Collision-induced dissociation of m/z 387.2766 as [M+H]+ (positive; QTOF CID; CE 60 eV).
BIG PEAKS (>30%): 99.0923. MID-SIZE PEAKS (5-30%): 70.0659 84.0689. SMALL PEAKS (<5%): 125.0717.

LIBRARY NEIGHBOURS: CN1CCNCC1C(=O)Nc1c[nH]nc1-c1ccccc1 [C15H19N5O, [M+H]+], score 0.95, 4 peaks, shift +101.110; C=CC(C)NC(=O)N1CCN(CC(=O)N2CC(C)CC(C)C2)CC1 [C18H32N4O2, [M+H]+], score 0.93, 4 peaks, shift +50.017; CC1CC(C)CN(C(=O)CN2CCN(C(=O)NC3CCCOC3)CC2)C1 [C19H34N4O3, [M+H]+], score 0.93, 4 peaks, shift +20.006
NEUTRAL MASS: 386.2682
FORMULA: C22H34N4O2
SMILES: Cc1cccc(NC(=O)CN2CCN(C(=O)NC3CCC(C)CC3)CC2)c1C
